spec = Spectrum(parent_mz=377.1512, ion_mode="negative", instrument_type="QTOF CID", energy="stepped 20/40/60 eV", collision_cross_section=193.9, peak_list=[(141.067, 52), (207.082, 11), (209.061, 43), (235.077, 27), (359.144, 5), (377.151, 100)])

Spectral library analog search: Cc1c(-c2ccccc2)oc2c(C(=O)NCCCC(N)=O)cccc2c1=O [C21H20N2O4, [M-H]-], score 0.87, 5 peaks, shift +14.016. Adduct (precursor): [M-H]-. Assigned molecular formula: C22H22N2O4. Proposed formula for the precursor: C22H21N2O4-. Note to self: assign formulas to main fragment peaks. 359.144 C22H19N2O3-; 235.077 C16H11O2-; 207.082 C15H11O-; 141.067 C6H9N2O2-. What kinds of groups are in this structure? amide, benzene ring. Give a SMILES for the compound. Cc1c(-c2ccccc2)oc2c(C(=O)NCC(C)(C)C(N)=O)cccc2c1=O.
